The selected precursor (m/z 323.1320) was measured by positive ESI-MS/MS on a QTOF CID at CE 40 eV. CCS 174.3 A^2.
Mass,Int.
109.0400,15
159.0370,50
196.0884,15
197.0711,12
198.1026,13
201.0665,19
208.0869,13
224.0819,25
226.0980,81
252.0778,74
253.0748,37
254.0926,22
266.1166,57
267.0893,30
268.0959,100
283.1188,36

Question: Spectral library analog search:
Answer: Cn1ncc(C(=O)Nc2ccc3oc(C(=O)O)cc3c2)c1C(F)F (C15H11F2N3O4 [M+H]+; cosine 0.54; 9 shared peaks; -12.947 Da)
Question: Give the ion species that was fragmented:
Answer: [M+H]+
Question: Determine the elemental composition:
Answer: C15H16F2N4O2
Question: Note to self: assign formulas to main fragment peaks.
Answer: 268.0959 C14H12N4O2+, 266.1166 C15H14N4O+, 252.0778 C14H10N3O2+, 226.0980 C13H12N3O+, 159.0370 C6H5F2N2O+
Question: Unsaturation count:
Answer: 9
Question: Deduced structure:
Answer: c1c(C(=O)NC)ccc(C)c1NC(=O)c1cn(C)nc1C(F)F
